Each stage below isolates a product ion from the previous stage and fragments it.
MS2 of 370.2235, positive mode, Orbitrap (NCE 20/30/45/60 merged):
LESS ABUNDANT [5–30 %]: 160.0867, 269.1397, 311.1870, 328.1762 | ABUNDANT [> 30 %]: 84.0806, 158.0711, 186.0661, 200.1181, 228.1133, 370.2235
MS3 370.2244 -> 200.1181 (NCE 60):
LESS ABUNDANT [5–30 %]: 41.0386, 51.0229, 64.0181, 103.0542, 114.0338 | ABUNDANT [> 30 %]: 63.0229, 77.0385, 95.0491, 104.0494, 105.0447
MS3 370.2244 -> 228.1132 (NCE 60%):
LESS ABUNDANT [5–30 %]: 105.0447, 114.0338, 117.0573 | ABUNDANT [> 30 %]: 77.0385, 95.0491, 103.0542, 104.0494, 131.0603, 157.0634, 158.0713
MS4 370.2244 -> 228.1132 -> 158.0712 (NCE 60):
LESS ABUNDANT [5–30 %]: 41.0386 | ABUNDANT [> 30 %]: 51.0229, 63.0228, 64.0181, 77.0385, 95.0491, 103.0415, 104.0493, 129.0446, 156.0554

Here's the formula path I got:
C20H28N5O2+ -(C8H14N2O2)-> C12H14N3+
C20H28N5O2+ -(C7H14N2O)-> C13H14N3O+ -(C4H6O)-> C9H8N3+
{"adduct": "[M+H]+", "formula": "C20H27N5O2", "smiles": "C1CC(NC(C)=O)CN(C(=O)c2cc(C3CC3)nc3c2cnn3C(C)C)C1"}
